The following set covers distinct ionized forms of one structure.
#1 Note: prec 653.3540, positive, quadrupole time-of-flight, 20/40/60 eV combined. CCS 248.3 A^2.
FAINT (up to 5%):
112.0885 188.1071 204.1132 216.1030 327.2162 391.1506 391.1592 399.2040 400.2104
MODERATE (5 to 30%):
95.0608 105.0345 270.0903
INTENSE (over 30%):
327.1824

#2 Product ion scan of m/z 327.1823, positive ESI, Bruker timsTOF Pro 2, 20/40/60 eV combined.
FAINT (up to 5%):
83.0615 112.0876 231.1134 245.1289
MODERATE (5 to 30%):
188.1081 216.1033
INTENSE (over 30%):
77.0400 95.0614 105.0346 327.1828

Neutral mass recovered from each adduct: 326.1734 from 653.3540 as [2M+H]+; 326.1750 from 327.1823 as [M+H]+.
1. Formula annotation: C18H22N4O2
2. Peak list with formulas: from the [M+H]+ precursor, 216.1033 C13H14NO2+; 188.1081 C12H14NO+; 105.0346 C7H5O+; 95.0614 C5H7N2+; 77.0400 C6H5+
3. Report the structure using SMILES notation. Cn1nccc1CNC(=O)C1CCN(C(=O)c2ccccc2)CC1
